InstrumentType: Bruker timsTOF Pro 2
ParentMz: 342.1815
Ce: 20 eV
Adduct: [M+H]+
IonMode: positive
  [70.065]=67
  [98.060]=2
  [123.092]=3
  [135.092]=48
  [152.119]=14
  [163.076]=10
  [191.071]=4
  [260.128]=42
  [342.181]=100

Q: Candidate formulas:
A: C19H23N3O3 (+0.8 ppm), C13H25F2N3O5 (-5.9 ppm), C16H27N3O3S (-9.1 ppm); 42 CHNOPSFCl formulas within 10 ppm
Q: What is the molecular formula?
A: C19H23N3O3
Q: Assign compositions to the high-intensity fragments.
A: 260.128 C15H18NO3+; 191.071 C11H11O3+; 163.076 C10H11O2+; 152.119 C8H14N3+; 135.092 C8H11N2+; 70.065 C4H8N+
Q: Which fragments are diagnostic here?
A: 70.065 = pyrrolinium (proline/pyrrolidine immonium)
Q: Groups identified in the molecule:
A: amide, methoxy, benzene ring, pyrrolidine, pyrazole
Q: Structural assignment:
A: COc1cccc2c1OCC(C(=O)N1CCCC1c1cnn(C)c1)C2
